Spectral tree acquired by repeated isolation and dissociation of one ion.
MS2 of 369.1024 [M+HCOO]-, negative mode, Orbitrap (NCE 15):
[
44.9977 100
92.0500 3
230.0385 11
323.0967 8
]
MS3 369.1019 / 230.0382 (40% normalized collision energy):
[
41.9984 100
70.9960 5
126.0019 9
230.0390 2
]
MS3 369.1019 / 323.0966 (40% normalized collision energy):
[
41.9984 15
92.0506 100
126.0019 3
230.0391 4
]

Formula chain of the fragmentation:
C18H17N4O3S-, minus C7H9NO2 gives C11H8N3OS-
C18H17N4O3S-, minus CH2O2 gives C17H15N4OS-
MolecularFormula: C17H16N4OS. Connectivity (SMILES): O=C(NCCc1csc(-c2ccccn2)n1)Nc1ccccc1.
